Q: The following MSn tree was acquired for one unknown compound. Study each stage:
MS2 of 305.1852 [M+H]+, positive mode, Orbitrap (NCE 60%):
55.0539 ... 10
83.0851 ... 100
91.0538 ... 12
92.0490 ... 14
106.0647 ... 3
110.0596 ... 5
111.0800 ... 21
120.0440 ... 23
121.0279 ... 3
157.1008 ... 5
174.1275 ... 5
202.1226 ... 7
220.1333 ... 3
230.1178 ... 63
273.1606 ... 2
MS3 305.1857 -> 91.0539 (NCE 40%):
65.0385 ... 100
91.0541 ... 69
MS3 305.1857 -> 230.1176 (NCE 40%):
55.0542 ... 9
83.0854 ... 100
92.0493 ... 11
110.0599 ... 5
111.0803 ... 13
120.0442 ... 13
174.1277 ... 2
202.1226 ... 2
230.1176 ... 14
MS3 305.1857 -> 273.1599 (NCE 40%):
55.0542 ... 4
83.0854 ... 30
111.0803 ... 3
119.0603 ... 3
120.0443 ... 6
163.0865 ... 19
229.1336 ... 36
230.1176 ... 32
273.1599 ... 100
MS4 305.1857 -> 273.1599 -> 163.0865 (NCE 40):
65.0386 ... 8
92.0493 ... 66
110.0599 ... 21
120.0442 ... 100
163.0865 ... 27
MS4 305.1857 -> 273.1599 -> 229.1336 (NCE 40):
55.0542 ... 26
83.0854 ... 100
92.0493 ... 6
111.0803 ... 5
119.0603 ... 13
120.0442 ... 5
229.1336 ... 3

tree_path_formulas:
C17H25N2O3+ -(C10H18N2O3)-> C7H7+
C17H25N2O3+ -(C3H9NO)-> C14H16NO2+
C17H25N2O3+ -(CH4O)-> C16H21N2O2+ -(C7H10O)-> C9H11N2O+
C17H25N2O3+ -(CH4O)-> C16H21N2O2+ -(C2H4O)-> C14H17N2O+
What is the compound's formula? C17H24N2O3
In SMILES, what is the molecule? C1CCCC(C(=O)Nc2cccc(C(=O)NCCOC)c2)C1
